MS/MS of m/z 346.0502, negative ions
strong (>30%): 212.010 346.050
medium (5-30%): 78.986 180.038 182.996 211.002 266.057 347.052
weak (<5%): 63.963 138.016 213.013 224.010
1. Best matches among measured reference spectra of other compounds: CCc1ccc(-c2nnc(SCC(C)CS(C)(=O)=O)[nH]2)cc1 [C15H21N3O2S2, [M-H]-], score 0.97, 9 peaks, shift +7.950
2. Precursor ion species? [M-H]-
3. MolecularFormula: C13H15F2N3O2S2
4. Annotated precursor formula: C13H14F2N3O2S2-
5. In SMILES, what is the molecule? CC(CSc1n[nH]c(-c2cc(F)cc(F)c2)n1)CS(C)(=O)=O
6. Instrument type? Bruker timsTOF Pro 2
7. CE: stepped 20/40/60 eV
8. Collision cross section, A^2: 174.1
